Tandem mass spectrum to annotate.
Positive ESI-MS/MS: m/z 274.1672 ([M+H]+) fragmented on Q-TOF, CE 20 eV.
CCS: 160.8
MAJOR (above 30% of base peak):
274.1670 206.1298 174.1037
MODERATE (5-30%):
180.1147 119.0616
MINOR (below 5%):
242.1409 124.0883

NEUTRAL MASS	273.1590
PRECURSOR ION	C14H20N5O+
NEUTRAL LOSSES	CH4O (methanol) to 242.1409
FORMULA	C14H19N5O
SMILES	COC1CC(c2ncc[nH]2)N(c2nc(C)cc(C)n2)C1
